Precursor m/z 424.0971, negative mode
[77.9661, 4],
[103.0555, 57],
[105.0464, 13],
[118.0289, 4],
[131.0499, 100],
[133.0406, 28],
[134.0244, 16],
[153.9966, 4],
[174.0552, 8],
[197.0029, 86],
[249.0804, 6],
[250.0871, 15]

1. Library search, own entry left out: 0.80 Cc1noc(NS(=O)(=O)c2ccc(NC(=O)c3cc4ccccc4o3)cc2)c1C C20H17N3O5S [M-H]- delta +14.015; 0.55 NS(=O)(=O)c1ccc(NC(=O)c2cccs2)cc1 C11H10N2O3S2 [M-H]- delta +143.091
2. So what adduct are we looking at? [M-H]-
3. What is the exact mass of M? 425.1045
4. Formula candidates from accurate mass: C21H19N3O5S (-0.4 ppm), C12H24ClF3N5O2PS (+3.5 ppm), C11H20FN9O4S2 (-4.7 ppm), C15H17F2N9S2 (+6.4 ppm), C14H20FN3O11 (-9.0 ppm); 224 CHNOPSFCl formulas within 10 ppm
5. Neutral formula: C21H19N3O5S
6. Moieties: amide, sulfonamide, benzene ring, furan
7. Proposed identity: N-{4-[(3,4-dimethyl-1,2-oxazol-5-yl)sulfamoyl]phenyl}-3-methyl-1-benzofuran-2-carboxamide
8. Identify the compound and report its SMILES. Cc1noc(NS(=O)(=O)c2ccc(NC(=O)c3oc4ccccc4c3C)cc2)c1C
9. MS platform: Bruker timsTOF Pro 2
10. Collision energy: 60 eV
11. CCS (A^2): 212.9
